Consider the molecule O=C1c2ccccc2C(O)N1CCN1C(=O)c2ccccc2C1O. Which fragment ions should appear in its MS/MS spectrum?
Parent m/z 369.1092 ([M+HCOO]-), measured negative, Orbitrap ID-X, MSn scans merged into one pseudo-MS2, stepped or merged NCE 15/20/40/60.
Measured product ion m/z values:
strong (>30%): 41.998 120.045 146.025 323.104
medium (5-30%): 146.061 267.114
weak (<5%): 44.998 321.088
